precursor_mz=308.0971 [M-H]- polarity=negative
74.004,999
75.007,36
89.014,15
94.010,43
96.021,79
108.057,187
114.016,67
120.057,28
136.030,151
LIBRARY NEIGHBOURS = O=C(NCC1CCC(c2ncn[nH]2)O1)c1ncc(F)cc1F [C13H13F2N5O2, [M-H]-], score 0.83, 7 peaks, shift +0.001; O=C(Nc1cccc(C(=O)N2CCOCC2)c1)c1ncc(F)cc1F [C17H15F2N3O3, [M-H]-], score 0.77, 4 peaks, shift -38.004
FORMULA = C13H13F2N5O2
FRAGMENTS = 114.016 C5H2F2N-; 108.057 C5H6N3-; 96.021 C3H2N3O-; 94.010 C5HFN-
SMILES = O=C(NCC1CCOC1c1ncn[nH]1)c1ncc(F)cc1F
NAME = 3,5-difluoro-N-{[(2S,3S)-2-(1H-1,2,4-triazol-5-yl)oxolan-3-yl]methyl}pyridine-2-carboxamide
INSTRUMENT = Bruker timsTOF Pro 2
COLLISION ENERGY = 60 eV
CCS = 167.8
